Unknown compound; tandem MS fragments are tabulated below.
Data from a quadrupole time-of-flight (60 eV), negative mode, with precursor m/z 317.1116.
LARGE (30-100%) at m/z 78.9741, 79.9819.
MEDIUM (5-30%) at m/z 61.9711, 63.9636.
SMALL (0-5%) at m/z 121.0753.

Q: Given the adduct [M-H]-, what is the neutral mass? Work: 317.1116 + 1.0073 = 318.1189 Da.
57 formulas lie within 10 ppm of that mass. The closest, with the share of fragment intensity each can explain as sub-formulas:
C12H22N4O2S2 +1.4 ppm, 100%
C9H23FN4O3S2 -2.2 ppm, 99%
C9H20F2N4O4S +4.9 ppm, 99%
C14H23ClN2O2S +6.3 ppm, 100%
C13H23N2O3PS +6.8 ppm, 100%
Fragment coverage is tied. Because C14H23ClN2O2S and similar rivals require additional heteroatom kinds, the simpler C12H22N4O2S2 is chosen (+1.4 ppm; RDBE 4).
Fragments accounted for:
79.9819 H2NO2S-, loss of C12H19N3S
78.9741 HNO2S-, loss of C12H20N3S
63.9636 O2S-, loss of C12H21N4S
61.9711 NOS-, loss of C12H21N3OS
So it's O=S(N)(=O)CC1CCN(c2nc(C(C)(C)C)ns2)CC1, which fits C12H22N4O2S2.
